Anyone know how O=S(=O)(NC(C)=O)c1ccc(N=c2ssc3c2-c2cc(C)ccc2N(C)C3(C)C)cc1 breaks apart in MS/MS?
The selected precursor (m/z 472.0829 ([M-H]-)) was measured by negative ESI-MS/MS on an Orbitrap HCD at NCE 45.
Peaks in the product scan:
strong (>30%): 337.046 442.034 [C20H16N3O3S3-] 118.029 243.095 321.051 351.098 [C20H19N2S2-]
medium (5-30%): 213.048 223.017 367.092 79.957 [O3S-] 123.998 120.984 [C2H3NO3S-]
weak (<5%): 472.082 [C22H22N3O3S3-] 150.002 [C7H4NOS-] 333.107 57.975
